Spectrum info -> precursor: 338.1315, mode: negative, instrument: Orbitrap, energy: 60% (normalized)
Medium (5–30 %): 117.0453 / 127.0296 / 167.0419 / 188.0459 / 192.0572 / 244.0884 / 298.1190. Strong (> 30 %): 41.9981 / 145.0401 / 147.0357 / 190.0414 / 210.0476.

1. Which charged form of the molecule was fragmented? [M-H]-
2. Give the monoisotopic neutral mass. 339.1394
3. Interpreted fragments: 147.0357 C8H4FN2-, 145.0401 C8H5N2O-, 41.9981 CNO-
4. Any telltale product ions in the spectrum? 41.9981 = cyanate
5. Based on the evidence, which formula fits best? C16H19F2N3O3
6. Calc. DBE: 8
7. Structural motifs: amide, alcohol, benzene ring, imidazole
8. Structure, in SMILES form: O=C(NC1(CCO)CCOCC1)c1cccc2[nH]c(C(F)F)nc12
9. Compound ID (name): 2-(difluoromethyl)-N-[4-(2-hydroxyethyl)oxan-4-yl]-1H-1,3-benzodiazole-4-carboxamide
